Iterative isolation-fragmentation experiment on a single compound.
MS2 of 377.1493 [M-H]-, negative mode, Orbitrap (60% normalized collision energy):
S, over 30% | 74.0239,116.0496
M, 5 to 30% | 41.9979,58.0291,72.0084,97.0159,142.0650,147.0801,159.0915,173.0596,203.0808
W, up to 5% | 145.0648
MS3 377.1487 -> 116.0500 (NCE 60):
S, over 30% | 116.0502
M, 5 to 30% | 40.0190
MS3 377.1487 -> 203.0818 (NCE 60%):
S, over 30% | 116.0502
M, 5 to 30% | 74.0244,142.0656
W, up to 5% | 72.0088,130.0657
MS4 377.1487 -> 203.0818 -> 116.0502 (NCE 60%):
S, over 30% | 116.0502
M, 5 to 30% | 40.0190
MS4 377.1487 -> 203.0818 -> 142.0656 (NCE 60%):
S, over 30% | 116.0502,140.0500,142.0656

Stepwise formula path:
C22H21N2O4- -(C14H15NO4)-> C8H6N-
C22H21N2O4- -(C11H10O2)-> C11H11N2O2- -(C3H5NO2)-> C8H6N-
C22H21N2O4- -(C11H10O2)-> C11H11N2O2- -(CH3NO2)-> C10H8N-
1. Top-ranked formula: C22H22N2O4
2. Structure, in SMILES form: O=C(CCc1ccc2c(c1)CCO2)NC(Cc1c[nH]c2ccccc12)C(=O)O
